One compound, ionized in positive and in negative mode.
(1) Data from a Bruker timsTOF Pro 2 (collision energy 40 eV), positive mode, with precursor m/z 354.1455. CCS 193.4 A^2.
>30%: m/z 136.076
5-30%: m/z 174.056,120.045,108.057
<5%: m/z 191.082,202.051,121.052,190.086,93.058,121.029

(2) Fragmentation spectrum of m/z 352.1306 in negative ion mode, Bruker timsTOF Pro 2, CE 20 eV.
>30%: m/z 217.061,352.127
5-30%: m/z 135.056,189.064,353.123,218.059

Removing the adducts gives 353.1382 from 354.1455 as [M+H]+, 353.1379 from 352.1306 as [M-H]-.
Formula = C19H19N3O4
Fragments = from the [M+H]+ precursor, 202.051 C11H8NO3+; 191.082 C10H11N2O2+; 174.056 C10H8NO2+; 136.076 C8H10NO+; 120.045 C7H6NO+
Smiles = COc1cccc(N2CC(C(=O)Nc3ccc(C(N)=O)cc3)CC2=O)c1
